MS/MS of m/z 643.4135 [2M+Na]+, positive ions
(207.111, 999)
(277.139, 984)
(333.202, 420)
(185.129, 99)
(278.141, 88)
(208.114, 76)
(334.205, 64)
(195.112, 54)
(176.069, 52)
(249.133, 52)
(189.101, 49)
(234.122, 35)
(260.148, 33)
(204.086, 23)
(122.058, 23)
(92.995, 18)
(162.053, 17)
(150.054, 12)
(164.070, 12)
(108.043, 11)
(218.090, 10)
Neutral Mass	310.2117
Formula	C14H26N6O2
Fragments	333.202 C14H26N6NaO2+, 277.139 C10H18N6NaO2+, 207.111 C9H16N2NaO2+
Rdbe	5
Groups	amide, alcohol, tertiary amine, piperidine
Name	2-{1-[(1-tert-butyl-1H-1,2,3,4-tetrazol-5-yl)methyl]-3-hydroxypiperidin-3-yl}-N-methylacetamide
Smiles	CNC(=O)CC1(O)CCCN(Cc2nnnn2C(C)(C)C)C1
Instrument	Bruker timsTOF Pro 2
Collision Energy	60 eV
Ccs	248.9
